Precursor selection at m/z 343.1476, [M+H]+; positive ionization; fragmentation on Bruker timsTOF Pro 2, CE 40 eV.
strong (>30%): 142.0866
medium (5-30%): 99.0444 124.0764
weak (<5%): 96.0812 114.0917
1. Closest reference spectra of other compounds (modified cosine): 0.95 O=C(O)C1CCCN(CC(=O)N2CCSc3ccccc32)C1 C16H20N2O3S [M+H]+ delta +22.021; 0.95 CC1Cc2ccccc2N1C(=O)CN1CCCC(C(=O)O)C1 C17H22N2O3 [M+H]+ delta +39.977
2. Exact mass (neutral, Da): 342.1391
3. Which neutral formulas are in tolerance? C11H18N8O5 (+0.9 ppm), C16H20F2N2O4 (+3.5 ppm), C14H17F3N6O (-3.7 ppm), C13H27ClN2O4S (+6.8 ppm), C19H19FN2O3 (+6.9 ppm); 64 CHNOPSFCl formulas within 10 ppm
4. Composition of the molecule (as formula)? C16H20F2N2O4
5. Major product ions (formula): 142.0866 C7H12NO2+, 99.0444 C5H7O2+
6. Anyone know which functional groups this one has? carboxylic acid, amide, tertiary amine, benzene ring, piperidine
7. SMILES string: Cc1ccc(OC(F)F)c(NC(=O)CN2CCCC(C(=O)O)C2)c1
